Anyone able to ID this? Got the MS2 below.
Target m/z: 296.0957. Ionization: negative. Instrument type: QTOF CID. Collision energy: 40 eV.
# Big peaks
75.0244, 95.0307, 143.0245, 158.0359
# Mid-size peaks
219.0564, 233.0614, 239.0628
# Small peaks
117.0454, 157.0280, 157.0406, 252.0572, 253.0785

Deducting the [M-H]- adduct from the precursor gives 296.0957 + 1.0073 = 297.1030 Da.
Taking C15H12FN5O from the 30 candidates at 10 ppm (+1.3 ppm error, RDBE 12).
Annotated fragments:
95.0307 C6H4F-, loss of C9H7N5O
75.0244 C6H3-, loss of C9H8FN5O
Confirmed: Cn1nnnc1-c1cccc(NC(=O)c2ccccc2F)c1 (C15H12FN5O).
